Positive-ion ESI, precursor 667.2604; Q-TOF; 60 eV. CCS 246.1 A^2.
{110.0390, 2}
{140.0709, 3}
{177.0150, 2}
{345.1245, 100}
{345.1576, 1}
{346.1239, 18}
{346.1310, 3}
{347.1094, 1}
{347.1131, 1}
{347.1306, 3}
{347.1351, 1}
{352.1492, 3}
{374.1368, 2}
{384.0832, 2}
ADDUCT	[2M+Na]+
FORMULA	C16H22N2O3S
SMILES	CC1Cc2ccccc2N1C(=O)C1CCN(S(C)(=O)=O)CC1
